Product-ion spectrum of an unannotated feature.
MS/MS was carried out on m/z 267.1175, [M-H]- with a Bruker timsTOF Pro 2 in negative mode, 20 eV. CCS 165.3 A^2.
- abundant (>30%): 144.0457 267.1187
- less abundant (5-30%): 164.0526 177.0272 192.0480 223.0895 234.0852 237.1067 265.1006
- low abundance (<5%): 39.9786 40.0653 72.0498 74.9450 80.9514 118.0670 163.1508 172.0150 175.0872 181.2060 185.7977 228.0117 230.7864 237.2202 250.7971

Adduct [M-H]- -> M = 267.1175 + 1.0073 = 268.1248 Da
For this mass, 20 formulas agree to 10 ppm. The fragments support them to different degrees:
C11H14F2N6 -0.1 ppm, 62%
C13H20N2O2S +0.8 ppm, 93%
C8H15F3N6O -4.4 ppm, 74%
C13H17FN2O3 +9.2 ppm, 78%
C10H22Cl2N4 +9.8 ppm, 64%
m/z 177.0272: C9H7NOS- (C13H20N2O2S); unassigned (C13H17FN2O3).
best_formula=C13H20N2O2S ppm_error=+0.8 rdbe=5
Consistent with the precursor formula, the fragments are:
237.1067 C12H17N2OS-, loss of formaldehyde (CH2O)
234.0852 C12H14N2OS-, loss of CH5O
223.0895 C11H15N2OS-, loss of C2H4O
192.0480 C10H10NOS-, loss of C3H9NO
177.0272 C9H7NOS-, loss of C4H12NO
164.0526 C9H10NS-, loss of C4H9NO2
144.0457 C9H6NO-, loss of C4H13NOS
The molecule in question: 3-(2-hydroxyethyl)-3-methyl-1-({3-[(methylsulfanyl)methyl]phenyl}methyl)urea (C13H20N2O2S), SMILES CSCc1cccc(CNC(=O)N(C)CCO)c1.
